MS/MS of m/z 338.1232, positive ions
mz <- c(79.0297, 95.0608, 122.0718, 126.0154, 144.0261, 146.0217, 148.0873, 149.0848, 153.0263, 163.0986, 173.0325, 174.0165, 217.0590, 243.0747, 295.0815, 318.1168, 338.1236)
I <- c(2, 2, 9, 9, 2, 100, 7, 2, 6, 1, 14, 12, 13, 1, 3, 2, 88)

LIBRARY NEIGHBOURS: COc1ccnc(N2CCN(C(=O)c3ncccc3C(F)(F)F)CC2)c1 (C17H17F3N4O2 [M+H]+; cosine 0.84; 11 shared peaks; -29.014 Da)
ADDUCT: [M+H]+
FORMULA: C15H14F3N5O
FRAGMENTS: 217.0590 C9H8F3N2O+; 174.0165 C7H3F3NO+; 173.0325 C7H4F3N2+; 146.0217 C6H3F3N+; 126.0154 C6H2F2N+
NAME: 2-{4-[3-(trifluoromethyl)pyridine-2-carbonyl]piperazin-1-yl}pyrazine
SMILES: O=C(c1ncccc1C(F)(F)F)N1CCN(c2cnccn2)CC1
INSTRUMENT: Bruker timsTOF Pro 2
COLLISION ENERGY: stepped 20/40/60 eV
CCS: 166.2
